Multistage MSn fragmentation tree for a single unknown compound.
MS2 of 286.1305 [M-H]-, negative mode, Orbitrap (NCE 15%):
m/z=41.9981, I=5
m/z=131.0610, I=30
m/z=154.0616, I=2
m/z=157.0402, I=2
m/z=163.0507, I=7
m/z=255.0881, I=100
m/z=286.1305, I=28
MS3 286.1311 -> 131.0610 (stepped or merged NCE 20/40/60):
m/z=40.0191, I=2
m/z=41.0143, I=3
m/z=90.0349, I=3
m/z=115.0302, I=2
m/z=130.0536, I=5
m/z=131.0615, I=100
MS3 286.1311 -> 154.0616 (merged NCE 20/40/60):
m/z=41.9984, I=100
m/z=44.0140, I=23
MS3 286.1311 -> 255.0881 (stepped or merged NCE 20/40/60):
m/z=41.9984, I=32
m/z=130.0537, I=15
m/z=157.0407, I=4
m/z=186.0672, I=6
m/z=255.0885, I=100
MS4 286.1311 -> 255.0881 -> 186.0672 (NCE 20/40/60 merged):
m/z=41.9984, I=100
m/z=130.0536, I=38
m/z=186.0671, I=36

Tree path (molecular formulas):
C14H16N5O2- -(C6H9N3O2)-> C8H7N2-
C14H16N5O2- -(C8H8N2)-> C6H8N3O2-
C14H16N5O2- -(CH5N)-> C13H11N4O2- -(C3H3NO)-> C10H8N3O-
formula	C14H17N5O2
smiles	CNC(=O)NC1CN(C(=O)Cc2ccc3cn[nH]c3c2)C1
